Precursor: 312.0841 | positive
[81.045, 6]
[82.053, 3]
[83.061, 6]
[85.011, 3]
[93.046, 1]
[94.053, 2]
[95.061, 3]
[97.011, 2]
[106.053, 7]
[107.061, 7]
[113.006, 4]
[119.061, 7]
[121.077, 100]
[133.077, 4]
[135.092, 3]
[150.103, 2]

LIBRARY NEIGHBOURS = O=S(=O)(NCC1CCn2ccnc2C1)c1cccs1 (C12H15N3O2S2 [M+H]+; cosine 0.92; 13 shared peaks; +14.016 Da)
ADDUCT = [M+H]+
CANDIDATE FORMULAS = C13H17N3O2S2 (+1.9 ppm), C11H14N5O4P (-4.9 ppm), C12H14ClN5O3 (-5.4 ppm), C15H18ClNO2S (+6.9 ppm); 59 CHNOPSFCl formulas within 10 ppm
FORMULA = C13H17N3O2S2
FRAGMENTS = 121.077 C7H9N2+; 119.061 C7H7N2+; 107.061 C6H7N2+; 106.053 C6H6N2+; 81.045 C4H5N2+
NAME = N-({5H,6H,7H,8H-imidazo[1,2-a]pyridin-7-yl}methyl)-5-methylthiophene-2-sulfonamide
SMILES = N(CC1CCn2ccnc2C1)S(=O)(=O)c1ccc(C)s1
INSTRUMENT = Bruker timsTOF Pro 2
COLLISION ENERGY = 60 eV
CCS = 166.1
